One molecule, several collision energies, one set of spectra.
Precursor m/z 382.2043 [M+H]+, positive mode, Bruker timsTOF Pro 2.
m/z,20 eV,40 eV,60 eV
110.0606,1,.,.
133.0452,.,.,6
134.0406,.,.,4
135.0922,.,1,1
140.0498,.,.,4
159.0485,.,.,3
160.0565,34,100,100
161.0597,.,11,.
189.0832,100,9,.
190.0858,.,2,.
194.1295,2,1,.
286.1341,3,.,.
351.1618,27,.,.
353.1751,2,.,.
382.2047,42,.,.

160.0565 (C10H7FN+) becomes the base peak at high energy, while 189.0832 (C11H10FN2+) holds that role at low energy.
1. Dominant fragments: 351.1618 C20H20FN4O+, 189.0832 C11H10FN2+, 160.0565 C10H7FN+
2. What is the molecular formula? C21H24FN5O
3. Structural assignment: c1nn(C)c(C)c1C1C(CNCc2ccc(F)c3cccnc23)CC(=O)N1C
